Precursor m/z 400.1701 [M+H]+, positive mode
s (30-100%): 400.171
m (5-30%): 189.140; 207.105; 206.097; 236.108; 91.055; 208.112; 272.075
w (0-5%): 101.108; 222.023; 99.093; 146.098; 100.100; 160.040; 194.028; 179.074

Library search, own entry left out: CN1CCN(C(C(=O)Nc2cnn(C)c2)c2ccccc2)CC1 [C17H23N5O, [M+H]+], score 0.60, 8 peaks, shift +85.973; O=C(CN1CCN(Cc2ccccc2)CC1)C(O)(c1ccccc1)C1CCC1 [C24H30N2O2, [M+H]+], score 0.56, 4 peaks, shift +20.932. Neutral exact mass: 399.1617. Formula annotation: C21H25N3O3S. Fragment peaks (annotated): 236.108 C16H14NO+, 206.097 C15H12N+, 189.140 C12H17N2+. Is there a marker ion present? 91.055 = benzyl/tropylium. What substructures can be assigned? amide, sulfone, tertiary amine, benzene ring, piperazine. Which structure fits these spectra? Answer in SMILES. CN1CCN(C(C(=O)Nc2ccc3c(c2)S(=O)(=O)CC3)c2ccccc2)CC1. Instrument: Bruker timsTOF Pro 2. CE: stepped 20/40/60 eV. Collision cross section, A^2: 197.7.
